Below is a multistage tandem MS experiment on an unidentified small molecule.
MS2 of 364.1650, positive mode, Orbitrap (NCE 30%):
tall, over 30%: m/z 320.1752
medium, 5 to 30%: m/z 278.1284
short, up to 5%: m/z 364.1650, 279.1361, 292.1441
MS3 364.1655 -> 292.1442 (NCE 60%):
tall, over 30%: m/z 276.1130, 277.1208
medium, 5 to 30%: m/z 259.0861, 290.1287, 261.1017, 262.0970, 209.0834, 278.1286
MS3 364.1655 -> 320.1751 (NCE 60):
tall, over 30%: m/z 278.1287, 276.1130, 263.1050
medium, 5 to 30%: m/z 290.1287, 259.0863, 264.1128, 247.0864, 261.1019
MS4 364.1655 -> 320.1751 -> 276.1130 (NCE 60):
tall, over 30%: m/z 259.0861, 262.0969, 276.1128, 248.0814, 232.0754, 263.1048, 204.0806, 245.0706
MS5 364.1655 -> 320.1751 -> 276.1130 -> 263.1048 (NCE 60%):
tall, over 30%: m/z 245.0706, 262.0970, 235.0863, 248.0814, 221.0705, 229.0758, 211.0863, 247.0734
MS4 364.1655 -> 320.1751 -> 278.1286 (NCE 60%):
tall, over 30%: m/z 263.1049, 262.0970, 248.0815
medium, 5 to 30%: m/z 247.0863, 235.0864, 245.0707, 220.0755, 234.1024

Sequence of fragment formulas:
C21H22N3O3+ -(C3H4O2)-> C18H18N3O+
C21H22N3O3+ -(CO2)-> C20H22N3O+ -(C3H8)-> C17H14N3O+ -(CH)-> C16H13N3O+
C21H22N3O3+ -(CO2)-> C20H22N3O+ -(C3H6)-> C17H16N3O+
What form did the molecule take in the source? [M+H]+. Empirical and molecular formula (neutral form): C21H21N3O3. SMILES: CNc1ncc(-c2ccc3c(=O)c(C(=O)O)cn(C4CC4)c3c2C)cc1C. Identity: Ozenoxacin.
